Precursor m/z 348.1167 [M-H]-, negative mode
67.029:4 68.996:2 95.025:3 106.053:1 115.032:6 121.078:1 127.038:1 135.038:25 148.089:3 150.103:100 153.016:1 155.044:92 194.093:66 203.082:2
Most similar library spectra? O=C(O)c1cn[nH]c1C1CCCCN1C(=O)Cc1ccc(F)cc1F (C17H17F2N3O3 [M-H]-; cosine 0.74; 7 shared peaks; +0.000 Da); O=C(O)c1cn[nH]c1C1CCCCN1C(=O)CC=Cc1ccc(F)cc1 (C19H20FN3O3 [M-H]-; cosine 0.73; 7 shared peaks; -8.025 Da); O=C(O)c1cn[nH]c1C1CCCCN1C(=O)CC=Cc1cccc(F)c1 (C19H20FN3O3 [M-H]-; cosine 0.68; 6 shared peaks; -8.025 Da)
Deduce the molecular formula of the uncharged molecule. C17H17F2N3O3
Can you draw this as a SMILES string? O=C(O)c1cn[nH]c1C1CCCCN1C(=O)Cc1cccc(F)c1F
MS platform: Bruker timsTOF Pro 2
Collision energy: 40 eV
CCS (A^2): 175.7
